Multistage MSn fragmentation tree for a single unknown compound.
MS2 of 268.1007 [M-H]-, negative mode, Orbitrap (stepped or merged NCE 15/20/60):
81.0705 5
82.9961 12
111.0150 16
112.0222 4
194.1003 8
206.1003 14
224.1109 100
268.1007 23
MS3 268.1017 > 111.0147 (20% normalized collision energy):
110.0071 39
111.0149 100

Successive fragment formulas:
C13H18NO3S- -(C8H13O3)-> C5H5NS-
{"formula": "C13H19NO3S", "smiles": "O=C(O)c1sccc1CN1CCCCCC1CO"}
